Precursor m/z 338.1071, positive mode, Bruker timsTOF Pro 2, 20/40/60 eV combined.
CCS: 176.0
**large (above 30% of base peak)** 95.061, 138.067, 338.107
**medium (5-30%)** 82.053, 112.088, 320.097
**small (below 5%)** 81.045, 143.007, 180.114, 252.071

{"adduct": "[M+H]+", "formula": "C16H17ClFN3O2", "smiles": "c1cc(C2OCCC2C(=O)NCCc2ncc[nH]2)cc(F)c1Cl", "name": "(2R,3R)-2-(4-chloro-3-fluorophenyl)-N-[2-(1H-imidazol-2-yl)ethyl]oxolane-3-carboxamide"}
